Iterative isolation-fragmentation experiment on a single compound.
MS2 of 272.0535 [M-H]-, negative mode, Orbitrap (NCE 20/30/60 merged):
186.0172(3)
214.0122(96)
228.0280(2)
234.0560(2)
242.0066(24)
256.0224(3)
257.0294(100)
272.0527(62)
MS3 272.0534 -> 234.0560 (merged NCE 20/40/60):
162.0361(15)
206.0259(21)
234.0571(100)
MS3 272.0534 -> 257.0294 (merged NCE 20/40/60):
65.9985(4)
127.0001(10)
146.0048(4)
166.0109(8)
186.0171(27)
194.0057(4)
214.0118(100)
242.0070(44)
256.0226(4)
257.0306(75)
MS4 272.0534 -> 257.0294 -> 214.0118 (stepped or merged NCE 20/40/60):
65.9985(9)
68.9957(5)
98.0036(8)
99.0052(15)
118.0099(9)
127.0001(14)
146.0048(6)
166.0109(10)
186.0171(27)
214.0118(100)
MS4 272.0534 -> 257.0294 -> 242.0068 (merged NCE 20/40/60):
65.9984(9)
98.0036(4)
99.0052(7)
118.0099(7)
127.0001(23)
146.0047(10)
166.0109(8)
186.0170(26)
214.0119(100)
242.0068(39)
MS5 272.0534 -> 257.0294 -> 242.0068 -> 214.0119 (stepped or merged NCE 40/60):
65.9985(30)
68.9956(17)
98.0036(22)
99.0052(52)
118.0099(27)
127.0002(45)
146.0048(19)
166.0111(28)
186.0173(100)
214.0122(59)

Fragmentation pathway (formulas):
C12H9F3NO3- -(F2)-> C12H9FNO3-
C12H9F3NO3- -(CH3)-> C11H6F3NO3- -(C2H3O)-> C9H3F3NO2-
C12H9F3NO3- -(CH3)-> C11H6F3NO3- -(CH3)-> C10H3F3NO3- -(CO)-> C9H3F3NO2-
FORMULA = C12H10F3NO3
SMILES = COc1cc2[nH]c(=O)cc(C(F)(F)F)c2cc1OC
